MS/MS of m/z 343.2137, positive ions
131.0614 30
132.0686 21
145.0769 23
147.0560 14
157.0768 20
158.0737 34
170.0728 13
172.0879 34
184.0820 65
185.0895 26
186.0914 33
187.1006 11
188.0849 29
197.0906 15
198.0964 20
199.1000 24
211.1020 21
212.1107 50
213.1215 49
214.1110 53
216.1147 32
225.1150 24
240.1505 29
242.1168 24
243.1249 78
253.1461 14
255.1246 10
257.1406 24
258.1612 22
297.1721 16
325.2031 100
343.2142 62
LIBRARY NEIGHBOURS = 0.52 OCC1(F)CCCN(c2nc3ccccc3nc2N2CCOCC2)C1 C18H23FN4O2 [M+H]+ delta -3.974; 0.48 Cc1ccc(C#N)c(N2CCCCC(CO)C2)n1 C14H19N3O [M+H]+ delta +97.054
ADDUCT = [M+H]+
FORMULA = C19H26N4O2
FRAGMENTS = 325.2031 C19H25N4O+, 243.1249 C13H15N4O+, 214.1110 C13H14N2O+
NEUTRAL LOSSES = H2O (water) to 325.2031
SMILES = CC(O)C1CCCN(c2nc3ccccc3nc2N2CCOCC2)C1
INSTRUMENT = Bruker timsTOF Pro 2
COLLISION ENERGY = 40 eV
CCS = 182.2
